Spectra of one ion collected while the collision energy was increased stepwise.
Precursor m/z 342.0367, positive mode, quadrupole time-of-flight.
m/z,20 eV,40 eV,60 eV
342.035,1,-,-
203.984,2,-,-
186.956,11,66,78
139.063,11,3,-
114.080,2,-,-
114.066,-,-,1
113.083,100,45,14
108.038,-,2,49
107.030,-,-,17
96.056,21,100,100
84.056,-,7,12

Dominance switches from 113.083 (C4H9N4+) to 96.056 (C4H6N3+) across the collision energy range.
What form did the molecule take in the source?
[M+H]+
Fragment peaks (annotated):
186.956 C7H5BrF+, 139.063 C5H7N4O+, 113.083 C4H9N4+, 108.038 C7H5F+, 107.030 C7H4F+, 96.056 C4H6N3+, 84.056 C3H6N3+
Give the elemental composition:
C12H13BrFN5O
Deduced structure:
N(Cc1nc(C)n[nH]1)C(=O)NCc1ccc(F)cc1Br
